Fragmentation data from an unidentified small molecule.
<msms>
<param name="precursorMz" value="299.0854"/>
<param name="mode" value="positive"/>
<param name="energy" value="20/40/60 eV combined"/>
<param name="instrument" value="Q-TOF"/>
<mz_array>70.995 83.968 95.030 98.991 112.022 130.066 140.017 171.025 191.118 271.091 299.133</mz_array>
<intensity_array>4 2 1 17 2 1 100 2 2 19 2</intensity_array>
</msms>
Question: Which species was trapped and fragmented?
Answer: [M+H-NH3]+
Question: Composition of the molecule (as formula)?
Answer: C16H17N3O2S
Question: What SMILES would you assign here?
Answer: O=C(N)C1Cc2ccccc2CN1C(=O)c1nc(C)sc1C
